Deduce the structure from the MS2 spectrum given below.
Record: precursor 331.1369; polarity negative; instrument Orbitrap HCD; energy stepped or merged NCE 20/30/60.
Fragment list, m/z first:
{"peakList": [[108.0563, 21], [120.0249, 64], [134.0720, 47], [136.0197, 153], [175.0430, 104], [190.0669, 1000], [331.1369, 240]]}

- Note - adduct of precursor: [M-H]-
- Predicted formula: C17H18F2N4O
- Structure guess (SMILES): Cc1ccc(N2CCCC(C(=O)Nc3ccc(F)cc3F)C2)nn1
- Structure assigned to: N-(2,4-difluorophenyl)-1-(6-methylpyridazin-3-yl)piperidine-3-carboxamide
